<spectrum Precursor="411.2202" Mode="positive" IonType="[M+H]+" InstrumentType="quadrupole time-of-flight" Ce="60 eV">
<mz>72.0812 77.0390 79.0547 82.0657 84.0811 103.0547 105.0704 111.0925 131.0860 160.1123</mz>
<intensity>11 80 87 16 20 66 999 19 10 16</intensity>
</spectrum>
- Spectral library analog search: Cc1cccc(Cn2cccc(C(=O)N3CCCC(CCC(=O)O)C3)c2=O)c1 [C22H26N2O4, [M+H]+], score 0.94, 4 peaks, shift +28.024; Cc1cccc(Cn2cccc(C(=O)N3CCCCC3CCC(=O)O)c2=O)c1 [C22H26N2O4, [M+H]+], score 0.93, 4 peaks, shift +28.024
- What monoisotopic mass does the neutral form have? 410.2118
- Formula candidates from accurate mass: C20H28F2N4O3 (-0.1 ppm), C23H27FN4O2 (+2.7 ppm), C19H32F2O7 (+3.2 ppm); 84 CHNOPSFCl formulas within 10 ppm
- Give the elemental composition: C23H27FN4O2
- Ion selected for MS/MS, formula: C23H28FN4O2+
- Structure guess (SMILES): Cc1ccccc1CN1CCCN(Cc2nc(COc3ccc(F)cc3)no2)CC1
